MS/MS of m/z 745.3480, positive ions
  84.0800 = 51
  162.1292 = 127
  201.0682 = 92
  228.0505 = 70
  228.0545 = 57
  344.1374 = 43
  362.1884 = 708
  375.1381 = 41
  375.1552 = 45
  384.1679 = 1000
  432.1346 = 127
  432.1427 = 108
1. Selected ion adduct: [2M+Na]+
2. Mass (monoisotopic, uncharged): 361.1790
3. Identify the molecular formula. C22H23N3O2
4. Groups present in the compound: amide, benzene ring, pyrrolidine, pyrimidine
5. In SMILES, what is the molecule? Cc1ccc(C2CCCN2C(=O)CCc2nc3ccccc3c(=O)[nH]2)cc1
6. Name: 2-{3-[2-(4-methylphenyl)pyrrolidin-1-yl]-3-oxopropyl}-3,4-dihydroquinazolin-4-one
7. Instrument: Bruker timsTOF Pro 2
8. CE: 20/40/60 eV combined
9. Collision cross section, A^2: 267.4
